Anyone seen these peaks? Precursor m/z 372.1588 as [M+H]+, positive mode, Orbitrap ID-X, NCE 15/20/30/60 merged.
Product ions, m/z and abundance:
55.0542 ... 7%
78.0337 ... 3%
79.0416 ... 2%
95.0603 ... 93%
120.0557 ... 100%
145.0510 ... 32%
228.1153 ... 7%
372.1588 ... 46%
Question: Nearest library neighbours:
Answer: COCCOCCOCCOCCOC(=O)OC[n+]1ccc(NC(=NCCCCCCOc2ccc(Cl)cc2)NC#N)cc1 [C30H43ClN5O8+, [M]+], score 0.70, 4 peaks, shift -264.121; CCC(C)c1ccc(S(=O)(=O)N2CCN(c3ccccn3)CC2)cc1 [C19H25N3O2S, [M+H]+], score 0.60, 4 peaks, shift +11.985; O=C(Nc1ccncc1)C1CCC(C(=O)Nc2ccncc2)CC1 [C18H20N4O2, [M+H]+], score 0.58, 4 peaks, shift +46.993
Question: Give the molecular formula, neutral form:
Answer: C19H22ClN5O
Question: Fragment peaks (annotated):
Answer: 145.0510 C7H5N4+; 120.0557 C6H6N3+; 95.0603 C5H7N2+; 78.0337 C5H4N+; 55.0542 C4H7+
Question: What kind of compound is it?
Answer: Benzenoids > Phenol ethers
Question: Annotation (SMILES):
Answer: N#CNC(=NCCCCCCOc1ccc(Cl)cc1)Nc1ccncc1
